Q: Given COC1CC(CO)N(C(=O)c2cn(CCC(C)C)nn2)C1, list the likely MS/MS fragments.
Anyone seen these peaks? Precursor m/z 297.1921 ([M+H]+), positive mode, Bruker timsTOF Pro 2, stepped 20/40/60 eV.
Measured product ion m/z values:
S >30%: [140.107,297.193,82.065,182.082,80.050,100.039,114.091,269.187]
CCS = 174.7
